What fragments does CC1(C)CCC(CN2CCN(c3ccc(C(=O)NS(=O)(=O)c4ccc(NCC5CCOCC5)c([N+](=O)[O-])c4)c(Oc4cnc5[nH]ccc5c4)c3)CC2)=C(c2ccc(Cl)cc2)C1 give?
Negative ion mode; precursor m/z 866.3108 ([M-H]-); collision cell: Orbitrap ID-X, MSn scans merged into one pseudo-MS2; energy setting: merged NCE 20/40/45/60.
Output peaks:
strong (>30%): 145.040 133.040 132.032 122.024
medium (5-30%): 866.307 577.150 434.199 430.118 279.088 216.090 205.110 201.102 169.076 152.022 63.962 41.003
